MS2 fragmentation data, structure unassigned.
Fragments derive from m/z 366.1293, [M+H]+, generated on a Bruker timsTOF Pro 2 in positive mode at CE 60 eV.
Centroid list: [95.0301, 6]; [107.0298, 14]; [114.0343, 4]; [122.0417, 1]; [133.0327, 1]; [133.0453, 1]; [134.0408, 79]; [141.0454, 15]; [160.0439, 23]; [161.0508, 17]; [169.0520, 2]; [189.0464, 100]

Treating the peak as [M+H]+ leaves a neutral of 366.1293 - 1.0073 = 365.1220 Da.
Neutral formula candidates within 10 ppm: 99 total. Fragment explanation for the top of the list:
C17H18ClF2N5 +0.4 ppm, 100%
C15H14F3N7O +2.3 ppm, 100%
C17H20FN3O3S +3.0 ppm, 100%
Fragment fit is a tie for C17H20FN3O3S and C17H18ClF2N5. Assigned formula C17H20FN3O3S (+3.0 ppm, RDBE 9).
How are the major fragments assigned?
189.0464 C10H6FN2O+, loss of C7H15NO2S
161.0508 C9H6FN2+, loss of C8H15NO3S
95.0301 C6H4F+, loss of C11H17N3O3S
Bond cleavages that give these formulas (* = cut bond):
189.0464 *C(=O)c1ccn(-c2ccc(F)cc2)n1
161.0508 *c1ccn(-c2ccc(F)cc2)n1
95.0301 *c1ccc(F)cc1
Annotation: CS(=O)(=O)CC1CCCN(C(=O)c2ccn(-c3ccc(F)cc3)n2)C1, C17H20FN3O3S
